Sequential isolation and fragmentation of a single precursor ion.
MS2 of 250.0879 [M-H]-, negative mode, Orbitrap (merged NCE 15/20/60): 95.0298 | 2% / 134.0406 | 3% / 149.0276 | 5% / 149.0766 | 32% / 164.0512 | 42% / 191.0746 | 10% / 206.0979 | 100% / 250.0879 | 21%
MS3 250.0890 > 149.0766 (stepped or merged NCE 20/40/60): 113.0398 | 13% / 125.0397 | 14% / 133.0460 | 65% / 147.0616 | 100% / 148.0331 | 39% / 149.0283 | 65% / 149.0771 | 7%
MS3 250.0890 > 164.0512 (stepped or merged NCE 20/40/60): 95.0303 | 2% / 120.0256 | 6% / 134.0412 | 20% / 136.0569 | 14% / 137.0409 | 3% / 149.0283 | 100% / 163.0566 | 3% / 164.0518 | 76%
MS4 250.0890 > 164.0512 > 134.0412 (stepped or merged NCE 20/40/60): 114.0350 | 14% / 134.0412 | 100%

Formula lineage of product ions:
C13H13FNO3- -(C4H6O2)-> C9H7FNO- -(CH2O)-> C8H5FN-
FORMULA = C13H14FNO3
SMILES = CN(Cc1ccc(F)cc1)C(=O)C1(C(=O)O)CC1
